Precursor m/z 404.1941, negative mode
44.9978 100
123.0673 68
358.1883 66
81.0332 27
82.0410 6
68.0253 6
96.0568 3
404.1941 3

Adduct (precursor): [M+HCOO]-
Monoisotopic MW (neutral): 359.1957
Formulas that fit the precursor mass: C18H25N5O3 (+0.4 ppm), C12H31Cl2N7O (-2.3 ppm), C12H26N9O2P (+3.3 ppm), C17H30ClN3O3 (-4.7 ppm); 21 CHNOPSFCl formulas within 5 ppm
What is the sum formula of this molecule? C18H25N5O3
Precursor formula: C19H26N5O5-
Interpreted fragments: 358.1883 C18H24N5O3-, 123.0673 C5H7N4-, 82.0410 C3H4N3-, 81.0332 C3H3N3-, 68.0253 C2H2N3-
SMILES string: COc1ccc(CC(C)CNC(=O)N2CCn3cnnc3C2)cc1OC
MS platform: Orbitrap ID-X
Collision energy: merged NCE 15/20/60
